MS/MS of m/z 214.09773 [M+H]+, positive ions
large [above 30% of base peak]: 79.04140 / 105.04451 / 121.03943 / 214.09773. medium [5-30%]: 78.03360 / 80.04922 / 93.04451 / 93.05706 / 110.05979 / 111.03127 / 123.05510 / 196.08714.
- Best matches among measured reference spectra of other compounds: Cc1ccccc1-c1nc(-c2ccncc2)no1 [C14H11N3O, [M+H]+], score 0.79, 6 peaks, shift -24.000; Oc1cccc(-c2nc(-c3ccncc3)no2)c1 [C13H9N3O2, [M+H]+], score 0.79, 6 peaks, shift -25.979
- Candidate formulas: C12H11N3O (+1.1 ppm), C9H12FN3O2 (-4.2 ppm)
- Top-ranked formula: C12H11N3O
- What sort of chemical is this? Organoheterocyclic compounds > Pyridines and derivatives > Pyridinecarboxylic acids and derivatives
- SMILES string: O=C(NNc1ccccc1)c1ccncc1
- Which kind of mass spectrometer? Orbitrap ID-X
- Energy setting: stepped or merged NCE 20/30/60
